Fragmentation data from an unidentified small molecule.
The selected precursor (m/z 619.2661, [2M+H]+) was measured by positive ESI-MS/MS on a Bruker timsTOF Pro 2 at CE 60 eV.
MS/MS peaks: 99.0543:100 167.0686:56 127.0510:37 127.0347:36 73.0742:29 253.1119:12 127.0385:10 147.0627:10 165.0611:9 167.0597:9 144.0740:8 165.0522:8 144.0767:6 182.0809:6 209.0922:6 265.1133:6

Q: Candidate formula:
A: C15H17F2N3O2
Q: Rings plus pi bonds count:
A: 8
Q: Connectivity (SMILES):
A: O=C1CN(C(=O)NCC2(c3ccc(F)cc3F)CC2)CCN1
Q: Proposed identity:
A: N-{[1-(2,4-difluorophenyl)cyclopropyl]methyl}-3-oxopiperazine-1-carboxamide
